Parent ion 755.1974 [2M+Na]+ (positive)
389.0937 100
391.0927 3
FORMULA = C20H18N2O3S
INSTRUMENT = Bruker timsTOF Pro 2
COLLISION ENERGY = 20 eV
CCS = 261.6
